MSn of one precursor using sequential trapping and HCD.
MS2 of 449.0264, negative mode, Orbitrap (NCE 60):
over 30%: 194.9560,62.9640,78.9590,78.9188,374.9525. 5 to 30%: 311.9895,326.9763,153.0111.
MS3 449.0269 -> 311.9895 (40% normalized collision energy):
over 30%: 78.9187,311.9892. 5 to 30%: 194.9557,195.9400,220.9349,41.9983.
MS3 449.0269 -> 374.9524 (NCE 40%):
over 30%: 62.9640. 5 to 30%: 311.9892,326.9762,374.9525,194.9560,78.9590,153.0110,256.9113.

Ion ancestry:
C19H19BrN2O4P- -(C4H10O)-> C15H9BrN2O3P-
- Ion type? [M-H]-
- What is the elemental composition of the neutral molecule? C19H20BrN2O4P
- Connectivity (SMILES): CCOP(=O)(Cc1ccc(C(=O)Nc2ccc(Br)cc2C#N)cc1)OCC
- What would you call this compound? Ibrolipim
